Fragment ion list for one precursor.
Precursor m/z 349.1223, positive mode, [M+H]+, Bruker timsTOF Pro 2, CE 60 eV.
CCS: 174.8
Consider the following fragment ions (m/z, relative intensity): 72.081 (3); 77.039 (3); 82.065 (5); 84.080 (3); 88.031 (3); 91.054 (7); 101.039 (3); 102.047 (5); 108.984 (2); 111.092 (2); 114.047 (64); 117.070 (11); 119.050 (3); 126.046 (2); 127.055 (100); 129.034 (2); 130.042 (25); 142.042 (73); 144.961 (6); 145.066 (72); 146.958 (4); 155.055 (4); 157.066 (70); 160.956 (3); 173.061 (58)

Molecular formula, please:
C17H20N2O4S
Functional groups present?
amide; methoxy; sulfonamide; benzene ring; piperidine
Give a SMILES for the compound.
COc1ccc(S(=O)(=O)N2CCC(C(N)=O)CC2)c2ccccc12
